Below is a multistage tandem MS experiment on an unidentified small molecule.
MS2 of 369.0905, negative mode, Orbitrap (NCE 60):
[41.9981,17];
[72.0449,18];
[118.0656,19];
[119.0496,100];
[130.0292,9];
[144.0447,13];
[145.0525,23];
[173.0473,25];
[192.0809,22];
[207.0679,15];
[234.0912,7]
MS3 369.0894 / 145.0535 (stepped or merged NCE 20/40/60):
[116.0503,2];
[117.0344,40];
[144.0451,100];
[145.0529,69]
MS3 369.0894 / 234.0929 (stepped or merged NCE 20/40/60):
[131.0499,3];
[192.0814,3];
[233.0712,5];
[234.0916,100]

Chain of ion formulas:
C19H17N2O4S-, minus C10H10NO3S gives C9H7NO-
C19H17N2O4S-, minus C3H5NO3S gives C16H12NO-
adduct	[M-H]-
formula	C19H18N2O4S
name	Parecoxib
smiles	CCC(=O)NS(=O)(=O)c1ccc(-c2c(-c3ccccc3)noc2C)cc1
